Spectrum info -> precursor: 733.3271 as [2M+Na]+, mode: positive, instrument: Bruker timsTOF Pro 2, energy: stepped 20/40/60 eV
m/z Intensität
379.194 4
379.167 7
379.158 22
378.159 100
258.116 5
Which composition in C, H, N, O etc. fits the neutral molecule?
C20H22FN3O2
Annotated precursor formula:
C40H44F2N6NaO4+
Identify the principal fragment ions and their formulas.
378.159 C20H22FN3NaO2+
How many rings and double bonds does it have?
11
What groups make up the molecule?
amide; benzene ring; pyridine; piperidine; aryl fluoride
Give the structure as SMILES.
Cc1ccc(CC(=O)N2CCC(NC(=O)c3ccccc3F)CC2)cn1
Best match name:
2-fluoro-N-{1-[2-(6-methylpyridin-3-yl)acetyl]piperidin-4-yl}benzamide
